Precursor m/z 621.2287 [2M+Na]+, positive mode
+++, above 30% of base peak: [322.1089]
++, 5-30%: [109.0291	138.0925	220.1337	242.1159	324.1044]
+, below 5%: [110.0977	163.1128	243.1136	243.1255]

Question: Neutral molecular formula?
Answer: C14H21NO4S
Question: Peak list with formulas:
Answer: 322.1089 C14H21NNaO4S+; 220.1337 C13H18NO2+; 109.0291 C6H5O2+
Question: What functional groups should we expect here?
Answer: amide; sulfone; furan
Question: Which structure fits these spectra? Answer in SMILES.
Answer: O=C(c1ccc(C)o1)N(C)C1CCCCC1S(C)(=O)=O
Question: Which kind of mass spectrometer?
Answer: Bruker timsTOF Pro 2
Question: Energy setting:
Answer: 60 eV
Question: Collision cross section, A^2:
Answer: 238.9
